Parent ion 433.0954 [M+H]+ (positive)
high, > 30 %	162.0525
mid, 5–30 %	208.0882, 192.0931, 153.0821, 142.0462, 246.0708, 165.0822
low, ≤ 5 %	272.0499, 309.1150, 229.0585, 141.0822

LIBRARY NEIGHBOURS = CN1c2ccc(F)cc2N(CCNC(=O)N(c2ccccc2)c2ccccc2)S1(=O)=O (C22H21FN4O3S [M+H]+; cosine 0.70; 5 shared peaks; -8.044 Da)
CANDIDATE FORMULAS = C13H22ClFN4O7S (-0.1 ppm), C17H16F4N4O3S (+0.5 ppm), C14H21Cl2F3N6S (+0.9 ppm), C13H24N2O10S2 (+2.1 ppm), C22H14ClFN6O (-4.7 ppm); 152 CHNOPSFCl formulas within 5 ppm
FORMULA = C17H16F4N4O3S
PRECURSOR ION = C17H17F4N4O3S+
FRAGMENTS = 208.0882 C10H11FN3O+; 192.0931 C10H11FN3+; 162.0525 C7H7F3N+; 153.0821 C8H10FN2+; 142.0462 C7H6F2N+
SMILES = C(F)(F)(F)c1ccccc1NC(=O)NCCN1c2cc(F)ccc2N(C)S1(=O)=O
INSTRUMENT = Orbitrap ID-X
COLLISION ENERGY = NCE 20%
